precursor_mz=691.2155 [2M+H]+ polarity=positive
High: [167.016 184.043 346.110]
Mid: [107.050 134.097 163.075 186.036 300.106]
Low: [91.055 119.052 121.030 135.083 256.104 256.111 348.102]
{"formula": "C18H19NO4S", "precursor_ion": "C36H39N2O8S2+", "fragments": "346.110 C18H20NO4S+, 300.106 C17H18NO2S+, 184.043 C8H10NO2S+, 167.016 C8H7O2S+, 163.075 C10H11O2+, 134.097 C9H12N+, 107.050 C7H7O+, 91.055 C7H7+", "smiles": "CCC(NC(=O)c1ccc(S(C)=O)cc1)(C(=O)O)c1ccccc1", "instrument": "Bruker timsTOF Pro 2", "collision_energy": "20/40/60 eV combined", "ccs": "256.3"}
